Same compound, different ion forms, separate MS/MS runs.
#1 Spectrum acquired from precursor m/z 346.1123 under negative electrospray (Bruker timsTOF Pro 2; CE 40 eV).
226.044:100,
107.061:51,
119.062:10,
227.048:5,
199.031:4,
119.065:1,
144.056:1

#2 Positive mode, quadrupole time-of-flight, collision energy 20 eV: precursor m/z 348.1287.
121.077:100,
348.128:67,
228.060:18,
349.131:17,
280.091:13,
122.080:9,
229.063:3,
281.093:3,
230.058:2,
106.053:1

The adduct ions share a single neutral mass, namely 347.1196 from 346.1123 as [M-H]-; 347.1214 from 348.1287 as [M+H]+.
So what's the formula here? C19H17N5S
Assign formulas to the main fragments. from the [M-H]- precursor, 226.044 C12H8N3S-, 119.062 C7H7N2-, 107.061 C6H7N2-
SMILES: c1ccc(-c2csc3ncnc(N4CCCC4c4ncc[nH]4)c23)cc1
